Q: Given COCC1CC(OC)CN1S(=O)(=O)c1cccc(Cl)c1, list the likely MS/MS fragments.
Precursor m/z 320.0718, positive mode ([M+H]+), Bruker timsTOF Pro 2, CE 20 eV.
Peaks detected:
strong (>30%): 113.0844 288.0463 256.0203
medium (5-30%): 128.0714 174.9623 203.9891 320.0720 112.0765 111.0005 80.0502 98.0604 97.0655
CCS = 162.4
